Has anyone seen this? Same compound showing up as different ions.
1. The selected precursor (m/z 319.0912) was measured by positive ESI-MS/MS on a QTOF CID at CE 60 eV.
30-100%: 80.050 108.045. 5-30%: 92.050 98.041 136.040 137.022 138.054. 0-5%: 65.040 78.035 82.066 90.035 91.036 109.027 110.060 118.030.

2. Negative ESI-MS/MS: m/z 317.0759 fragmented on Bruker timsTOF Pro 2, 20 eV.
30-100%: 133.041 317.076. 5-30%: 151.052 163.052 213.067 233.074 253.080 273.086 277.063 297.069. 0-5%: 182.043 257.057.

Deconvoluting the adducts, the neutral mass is 318.0839 from 319.0912 as [M+H]+; 318.0832 from 317.0759 as [M-H]-.
Q: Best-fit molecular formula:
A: C13H13F3N2O4
Q: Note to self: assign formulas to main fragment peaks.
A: from the [M+H]+ precursor, 138.054 C5H7F3N+; 137.022 C5H4F3O+; 110.060 C6H8NO+; 82.066 C5H8N+
Q: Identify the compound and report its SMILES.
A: Cc1cc(=O)[nH]cc1C(=O)N1CC(C(=O)O)C(C(F)(F)F)C1
Q: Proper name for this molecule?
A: (3S,4S)-1-(4-methyl-6-oxo-1,6-dihydropyridine-3-carbonyl)-4-(trifluoromethyl)pyrrolidine-3-carboxylic acid
